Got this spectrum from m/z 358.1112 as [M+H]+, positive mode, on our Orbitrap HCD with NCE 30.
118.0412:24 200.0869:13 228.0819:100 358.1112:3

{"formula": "C19H17ClFN3O", "smiles": "Cc1nn(Cc2ccc(C(=O)Nc3ccccc3F)cc2)c(C)c1Cl"}
